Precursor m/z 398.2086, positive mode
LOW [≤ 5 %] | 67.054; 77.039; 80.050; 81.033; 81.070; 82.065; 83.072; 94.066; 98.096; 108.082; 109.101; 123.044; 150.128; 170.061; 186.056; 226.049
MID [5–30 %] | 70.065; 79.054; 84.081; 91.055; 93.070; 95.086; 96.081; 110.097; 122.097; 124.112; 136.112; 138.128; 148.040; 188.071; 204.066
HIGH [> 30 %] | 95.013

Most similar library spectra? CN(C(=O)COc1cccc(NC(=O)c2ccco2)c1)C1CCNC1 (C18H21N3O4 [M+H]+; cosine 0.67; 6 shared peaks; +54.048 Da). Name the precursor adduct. [M+H]+. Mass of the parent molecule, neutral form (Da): 397.2002. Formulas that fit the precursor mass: C18H34F2NO2PS (-0.7 ppm), C22H27N3O4 (+2.9 ppm), C20H24FN7O (-3.3 ppm), C12H25F2N9O4 (+3.9 ppm); 70 CHNOPSFCl formulas within 10 ppm. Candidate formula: C22H27N3O4. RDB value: 11. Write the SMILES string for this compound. O=C(Nc1cccc(OCC(=O)N2CCCC3CNCCCC32)c1)c1ccco1. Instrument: Bruker timsTOF Pro 2. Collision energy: 60 eV. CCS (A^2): 189.3.
